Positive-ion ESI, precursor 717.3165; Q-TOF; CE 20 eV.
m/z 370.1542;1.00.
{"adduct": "[2M+Na]+", "neutral_mass": "347.1634", "formula": "C21H21N3O2", "rdbe": "13"}
